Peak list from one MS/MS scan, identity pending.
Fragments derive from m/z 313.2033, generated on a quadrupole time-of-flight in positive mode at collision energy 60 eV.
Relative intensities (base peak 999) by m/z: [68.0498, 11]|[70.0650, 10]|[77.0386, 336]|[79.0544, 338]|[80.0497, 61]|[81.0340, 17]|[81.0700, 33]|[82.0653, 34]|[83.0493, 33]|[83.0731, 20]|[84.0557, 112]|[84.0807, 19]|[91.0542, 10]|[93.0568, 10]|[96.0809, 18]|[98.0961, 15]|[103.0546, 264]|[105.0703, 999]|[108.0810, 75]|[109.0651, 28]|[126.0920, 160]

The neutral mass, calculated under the [M+H]+ assumption, is 313.2033 - 1.0073 = 312.1960 Da.
Formula: C18H24N4O, +3.2 ppm, RDBE 9 (one of 18 candidates at 10 ppm).
Explaining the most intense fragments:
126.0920 C7H12NO+, loss of C11H13N3
108.0810 C7H10N+, loss of C11H15N3O
105.0703 C8H9+, loss of C10H16N4O
103.0546 C8H7+, loss of C10H18N4O
84.0557 C3H6N3+, loss of C15H19NO
82.0653 C5H8N+, loss of C13H17N3O
80.0497 C5H6N+, loss of C13H19N3O
79.0544 C6H7+, loss of C12H18N4O
77.0386 C6H5+, loss of C12H20N4O; phenyl
Top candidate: N-[1-(1-phenylethyl)-1H-pyrazol-3-yl]-2-(piperidin-3-yl)acetamide, C18H24N4O, SMILES CC(c1ccccc1)n1ccc(NC(=O)CC2CCCNC2)n1
